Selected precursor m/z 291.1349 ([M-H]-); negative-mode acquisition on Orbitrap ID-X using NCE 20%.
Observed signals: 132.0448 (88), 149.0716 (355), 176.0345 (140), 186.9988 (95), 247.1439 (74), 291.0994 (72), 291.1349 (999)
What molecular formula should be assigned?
C15H20N2O4
Name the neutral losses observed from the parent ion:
CO2 (carbon dioxide) to 247.1439
What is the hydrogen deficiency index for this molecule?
7
Best-matching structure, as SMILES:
CC1CC(NC(=O)NCc2cccc(C(=O)O)c2)C(C)O1
